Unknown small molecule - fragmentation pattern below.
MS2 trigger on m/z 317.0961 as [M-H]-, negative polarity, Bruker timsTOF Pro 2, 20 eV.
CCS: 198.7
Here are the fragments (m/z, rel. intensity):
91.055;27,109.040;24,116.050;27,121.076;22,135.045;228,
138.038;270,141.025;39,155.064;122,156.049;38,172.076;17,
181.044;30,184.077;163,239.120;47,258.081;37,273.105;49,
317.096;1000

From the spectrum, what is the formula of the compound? C16H18N2O3S
What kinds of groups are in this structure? carboxylic acid, amide, benzene ring, thiazole
Candidate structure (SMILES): CCc1nc(C(C)NC(=O)Cc2ccc(C(=O)O)cc2)cs1
